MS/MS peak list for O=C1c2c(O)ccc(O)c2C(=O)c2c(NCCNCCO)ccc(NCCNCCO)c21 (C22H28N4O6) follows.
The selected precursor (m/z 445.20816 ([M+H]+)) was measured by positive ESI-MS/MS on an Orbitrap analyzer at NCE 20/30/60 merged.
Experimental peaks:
88.07530 , 100 = C4H10NO+;
70.06483 , 22 = C4H8N+;
358.13944 , 9 = C18H20N3O5+;
445.20828 , 8 = C22H29N4O6+;
297.08666 , 6 = C16H13N2O4+;
44.04937 , 4 = C2H6N+;
74.05976 , 3 = C3H8NO+;
283.07143 , 2 = C15H11N2O4+;
45.03328 , 2 = C2H5O+;
42.03373 , 2 = C2H4N+
